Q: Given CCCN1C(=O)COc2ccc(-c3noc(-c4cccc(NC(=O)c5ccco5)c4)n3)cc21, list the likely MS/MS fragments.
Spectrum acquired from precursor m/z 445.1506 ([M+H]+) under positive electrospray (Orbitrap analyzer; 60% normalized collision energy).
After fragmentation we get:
65.0385(16) "C5H5+"
93.0334(12) "C6H5O+"
95.0127(60) "C5H3O2+"
115.0542(21) "C9H7+"
130.0652(100) "C9H8N+"
131.0493(16) "C9H7O+"
158.0601(80) "C10H8NO+"
185.0475(6) "C11H7NO2+"
186.0551(60) "C11H8NO2+"
204.0655(9)
214.0501(77)
